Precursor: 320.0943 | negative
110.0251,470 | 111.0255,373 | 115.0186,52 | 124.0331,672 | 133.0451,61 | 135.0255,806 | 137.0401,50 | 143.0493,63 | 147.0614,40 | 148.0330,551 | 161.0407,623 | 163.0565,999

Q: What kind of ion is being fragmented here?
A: [M-H]-
Q: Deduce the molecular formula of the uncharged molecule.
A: C16H16FNO5
Q: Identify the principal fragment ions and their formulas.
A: 163.0565 C10H8FO-, 161.0407 C10H6FO-, 124.0331 C7H5FO-
Q: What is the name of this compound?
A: 3-({5-[(4-fluorophenoxy)methyl]furan-2-yl}formamido)butanoic acid
Q: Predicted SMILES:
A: CC(CC(=O)O)NC(=O)c1ccc(COc2ccc(F)cc2)o1
Q: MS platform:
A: Bruker timsTOF Pro 2
Q: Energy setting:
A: 60 eV
Q: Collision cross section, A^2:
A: 170.0
